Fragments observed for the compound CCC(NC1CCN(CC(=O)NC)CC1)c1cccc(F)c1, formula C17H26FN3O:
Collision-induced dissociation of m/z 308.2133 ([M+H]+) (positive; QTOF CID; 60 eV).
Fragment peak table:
[83.030, 11]
[84.081, 3] [C5H10N+]
[96.081, 14] [C6H10N+]
[109.045, 100] [C7H6F+]
